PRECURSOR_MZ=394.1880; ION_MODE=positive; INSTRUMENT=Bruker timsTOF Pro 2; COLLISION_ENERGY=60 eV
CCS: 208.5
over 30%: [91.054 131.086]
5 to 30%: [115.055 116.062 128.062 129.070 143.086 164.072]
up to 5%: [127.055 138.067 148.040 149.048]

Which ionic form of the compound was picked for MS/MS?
[M+H]+
Formulas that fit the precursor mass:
C21H23N5O3 (+1.6 ppm), C14H31F3N3O2PS (-4.9 ppm), C19H33Cl2NO3 (-7.7 ppm), C17H27N7S2 (+9.6 ppm); 83 CHNOPSFCl formulas within 10 ppm
Deduce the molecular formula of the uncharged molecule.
C21H23N5O3
Formula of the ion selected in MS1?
C21H24N5O3+
Q: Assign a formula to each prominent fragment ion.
131.086 C10H11+; 129.070 C10H9+; 128.062 C10H8+; 127.055 C10H7+; 116.062 C9H8+; 115.055 C9H7+; 91.054 C7H7+
Diagnostic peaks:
91.054 = benzyl/tropylium
Molecular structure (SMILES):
COc1ccc(-c2nnn(CC(=O)NC3CCCc4ccccc43)n2)cc1OC
